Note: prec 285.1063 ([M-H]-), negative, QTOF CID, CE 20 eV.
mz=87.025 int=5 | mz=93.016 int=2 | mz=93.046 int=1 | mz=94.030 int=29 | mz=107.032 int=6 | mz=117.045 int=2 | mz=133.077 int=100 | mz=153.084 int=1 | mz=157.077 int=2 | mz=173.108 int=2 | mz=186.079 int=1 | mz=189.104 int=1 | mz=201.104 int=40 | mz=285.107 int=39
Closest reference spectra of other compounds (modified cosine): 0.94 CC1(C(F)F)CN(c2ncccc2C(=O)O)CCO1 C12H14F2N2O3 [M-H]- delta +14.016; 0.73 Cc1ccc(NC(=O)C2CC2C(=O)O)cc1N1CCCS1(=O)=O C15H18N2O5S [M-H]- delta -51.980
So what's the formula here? C13H16F2N2O3
Note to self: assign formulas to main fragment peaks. 201.104 C12H13N2O-; 133.077 C8H9N2-; 107.032 C4H5F2O-; 94.030 C5H4NO-; 87.025 C4H4FO-
Top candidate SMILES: CC1CN(c2ncccc2C(=O)O)CC(C)(C(F)F)O1
What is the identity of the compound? 2-[2-(difluoromethyl)-2,6-dimethylmorpholin-4-yl]pyridine-3-carboxylic acid
